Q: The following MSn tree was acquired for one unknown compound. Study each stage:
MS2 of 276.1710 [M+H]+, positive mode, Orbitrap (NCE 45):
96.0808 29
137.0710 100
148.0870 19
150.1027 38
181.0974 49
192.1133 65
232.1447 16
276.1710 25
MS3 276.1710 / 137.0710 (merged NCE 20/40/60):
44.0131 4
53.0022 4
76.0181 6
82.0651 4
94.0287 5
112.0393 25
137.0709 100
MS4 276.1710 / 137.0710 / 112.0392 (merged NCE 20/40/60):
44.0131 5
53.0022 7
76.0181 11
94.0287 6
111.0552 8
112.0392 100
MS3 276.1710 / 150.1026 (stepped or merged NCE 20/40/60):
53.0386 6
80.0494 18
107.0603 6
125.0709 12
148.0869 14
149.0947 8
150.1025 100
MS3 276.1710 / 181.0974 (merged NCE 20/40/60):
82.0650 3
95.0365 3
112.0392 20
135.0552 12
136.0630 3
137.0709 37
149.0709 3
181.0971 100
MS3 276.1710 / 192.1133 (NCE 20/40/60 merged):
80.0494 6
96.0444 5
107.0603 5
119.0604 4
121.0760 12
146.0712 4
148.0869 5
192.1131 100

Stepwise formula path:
C15H22N3O2+, minus C8H13NO gives C7H9N2O+
C15H22N3O2+, minus C7H10O2 gives C8H12N3+
C15H22N3O2+, minus C5H8O gives C10H14N3O+
Q: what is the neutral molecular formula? C15H21N3O2. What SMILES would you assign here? CN(C(=O)CC1CC1)c1ccc(N2CCOCC2)nc1.
